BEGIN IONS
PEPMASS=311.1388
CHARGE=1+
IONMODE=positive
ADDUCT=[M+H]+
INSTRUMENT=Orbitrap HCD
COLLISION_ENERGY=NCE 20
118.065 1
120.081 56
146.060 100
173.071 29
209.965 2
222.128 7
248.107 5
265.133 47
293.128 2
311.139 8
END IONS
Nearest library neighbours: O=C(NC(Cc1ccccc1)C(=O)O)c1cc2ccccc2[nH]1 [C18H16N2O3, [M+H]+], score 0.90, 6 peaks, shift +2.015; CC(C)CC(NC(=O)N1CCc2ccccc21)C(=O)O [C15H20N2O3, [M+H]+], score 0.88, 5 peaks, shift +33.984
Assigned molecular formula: C18H18N2O3
Fragment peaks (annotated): 265.133 C17H17N2O+, 248.107 C17H14NO+, 173.071 C10H9N2O+, 146.060 C9H8NO+, 120.081 C8H10N+
Can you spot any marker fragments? 120.081 = phenylalanine immonium
Structure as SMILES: O=C(O)C(Cc1ccccc1)NC(=O)N1CCc2ccccc21
